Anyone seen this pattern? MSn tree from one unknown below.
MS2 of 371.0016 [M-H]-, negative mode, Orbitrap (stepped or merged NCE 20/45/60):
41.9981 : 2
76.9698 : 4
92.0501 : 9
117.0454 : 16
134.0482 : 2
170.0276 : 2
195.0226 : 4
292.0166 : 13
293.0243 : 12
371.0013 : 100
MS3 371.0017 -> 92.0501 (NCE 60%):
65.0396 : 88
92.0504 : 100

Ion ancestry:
C15H13Cl2N2O3S- -(C9H7Cl2NO3S)-> C6H6N-
Question: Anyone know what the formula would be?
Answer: C15H14Cl2N2O3S
Question: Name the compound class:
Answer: Benzenoids > Benzene and substituted derivatives > Benzoic acids and derivatives
Question: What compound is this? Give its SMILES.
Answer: O=S(C)(=O)Nc1ccc(C(=O)NCc2ccc(Cl)cc2Cl)cc1
